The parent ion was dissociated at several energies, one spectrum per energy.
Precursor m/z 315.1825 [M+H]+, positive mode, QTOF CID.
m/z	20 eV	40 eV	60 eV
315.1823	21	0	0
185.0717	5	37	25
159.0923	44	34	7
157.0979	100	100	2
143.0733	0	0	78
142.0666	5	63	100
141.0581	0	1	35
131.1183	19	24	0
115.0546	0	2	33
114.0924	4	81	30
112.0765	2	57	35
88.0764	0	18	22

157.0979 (C7H13N2O2+) rules the low-energy spectrum, and 142.0666 (C10H8N+) rules the high-energy one.
Fragments: 185.0717 C11H9N2O+, 159.0923 C10H11N2+, 157.0979 C7H13N2O2+, 143.0733 C10H9N+, 142.0666 C10H8N+, 141.0581 C10H7N+, 131.1183 C6H15N2O+, 114.0924 C6H12NO+
Formula: C17H22N4O2
Smiles: CN1CCOC(CNC(=O)NCc2ccc3ncccc3c2)C1
